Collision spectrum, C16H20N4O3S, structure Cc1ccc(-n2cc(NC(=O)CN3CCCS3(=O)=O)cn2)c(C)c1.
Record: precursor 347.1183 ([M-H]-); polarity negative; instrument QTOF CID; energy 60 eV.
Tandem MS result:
│ m/z │ Relative intensity % │ label │
│ 63.9631 │ 100 │ O2S- │
│ 82.0294 │ 7 │ C4H4NO- │
│ 90.9848 │ 24 │ C2H3O2S- │
│ 91.9799 │ 13 │ CH2NO2S- │
│ 98.0052 │ 14 │  │
│ 108.0202 │ 8 │ C4H2N3O- │
│ 108.0222 │ 3 │  │
│ 120.0119 │ 26 │ C3H6NO2S- │
│ 157.0755 │ 3 │  │
│ 157.0779 │ 4 │ C10H9N2- │
│ 159.0930 │ 22 │ C10H11N2- │
Ion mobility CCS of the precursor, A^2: 189.4
